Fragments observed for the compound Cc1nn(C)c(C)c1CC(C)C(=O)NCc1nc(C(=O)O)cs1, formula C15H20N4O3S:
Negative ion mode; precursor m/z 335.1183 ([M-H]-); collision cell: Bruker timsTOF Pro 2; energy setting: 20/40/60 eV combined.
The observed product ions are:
70.983 23
113.018 466 C4H5N2S-
127.010 87
250.102 166
291.129 999 C14H19N4OS-
335.120 51 C15H19N4O3S-
Ion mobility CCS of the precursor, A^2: 176.7
